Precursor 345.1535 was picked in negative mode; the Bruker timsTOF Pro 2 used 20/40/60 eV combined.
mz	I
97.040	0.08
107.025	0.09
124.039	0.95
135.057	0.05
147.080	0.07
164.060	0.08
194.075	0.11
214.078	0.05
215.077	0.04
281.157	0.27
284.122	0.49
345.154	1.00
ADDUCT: [M-H]-
FORMULA: C15H21F3N4O2
SMILES: Cc1noc(C2CC2)c1NC(=O)N1CCCN(CC(F)(F)F)CC1
